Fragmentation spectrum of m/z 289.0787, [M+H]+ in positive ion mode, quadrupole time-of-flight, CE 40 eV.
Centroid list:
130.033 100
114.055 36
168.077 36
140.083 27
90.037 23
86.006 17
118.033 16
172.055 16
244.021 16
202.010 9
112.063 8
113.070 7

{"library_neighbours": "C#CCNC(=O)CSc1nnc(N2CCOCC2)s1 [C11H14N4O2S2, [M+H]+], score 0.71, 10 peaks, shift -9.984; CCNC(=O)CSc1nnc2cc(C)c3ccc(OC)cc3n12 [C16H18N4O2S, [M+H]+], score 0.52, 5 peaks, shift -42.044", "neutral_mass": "288.0715", "formula": "C10H16N4O2S2", "fragments": "118.033 C4H8NOS+, 90.037 C3H8NS+, 86.006 C3H4NS+", "smiles": "c1(N2CCOCC2)nnc(SCC(=O)N(C)C)s1"}
